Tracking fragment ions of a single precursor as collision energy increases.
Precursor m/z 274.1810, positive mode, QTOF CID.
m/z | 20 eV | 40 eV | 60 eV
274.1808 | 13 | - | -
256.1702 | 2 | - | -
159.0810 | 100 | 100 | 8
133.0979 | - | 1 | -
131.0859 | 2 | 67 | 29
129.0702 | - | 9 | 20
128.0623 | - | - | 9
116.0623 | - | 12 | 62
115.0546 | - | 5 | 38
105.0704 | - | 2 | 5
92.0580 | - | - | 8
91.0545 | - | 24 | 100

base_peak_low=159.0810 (C11H11O+); base_peak_high=91.0545 (C7H7+)
{"adduct": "[M+H]+", "formula": "C17H23NO2", "smiles": "Cc1ccc(C(=O)NCC(CO)C2CC2)c2c1CCC2", "name": "N-(2-cyclopropyl-3-hydroxypropyl)-7-methyl-2,3-dihydro-1H-indene-4-carboxamide"}
